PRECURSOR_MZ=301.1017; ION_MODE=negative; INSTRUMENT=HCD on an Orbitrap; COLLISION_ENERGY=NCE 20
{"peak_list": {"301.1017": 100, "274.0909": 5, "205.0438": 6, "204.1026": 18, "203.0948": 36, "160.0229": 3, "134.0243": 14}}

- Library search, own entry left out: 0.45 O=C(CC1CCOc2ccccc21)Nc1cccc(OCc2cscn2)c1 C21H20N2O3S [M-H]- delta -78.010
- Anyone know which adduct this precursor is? [M-H]-
- Candidate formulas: C16H18N2O2S (+0.3 ppm), C8H20ClFN6OS (-0.7 ppm), C15H20ClFO3 (+1.6 ppm), C9H18N8S2 (-2.0 ppm), C11H21F3N2S2 (-2.8 ppm); 23 CHNOPSFCl formulas within 5 ppm
- Composition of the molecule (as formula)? C16H18N2O2S
- What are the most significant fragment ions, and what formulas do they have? 274.0909 C15H16NO2S-; 205.0438 C10H9N2OS-; 204.1026 C12H14NO2-; 203.0948 C12H13NO2-; 134.0243 C7H4NO2-
- What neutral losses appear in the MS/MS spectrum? CHN (hydrogen cyanide) to 274.0909
- Identify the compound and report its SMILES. O=C(Nc1cccc(OCc2cscn2)c1)C1CCCC1
